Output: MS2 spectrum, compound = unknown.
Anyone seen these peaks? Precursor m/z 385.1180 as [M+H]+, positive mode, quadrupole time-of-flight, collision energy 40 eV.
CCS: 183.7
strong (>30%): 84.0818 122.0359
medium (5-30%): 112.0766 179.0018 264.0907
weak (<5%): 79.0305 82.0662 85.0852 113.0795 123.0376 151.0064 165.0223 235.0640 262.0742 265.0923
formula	C18H17ClN6O2
name	3-[3-(4-chlorophenyl)-1,2,4-oxadiazol-5-yl]-N-(pyridazin-3-yl)piperidine-1-carboxamide
smiles	O=C(Nc1cccnn1)N1CCCC(c2nc(-c3ccc(Cl)cc3)no2)C1
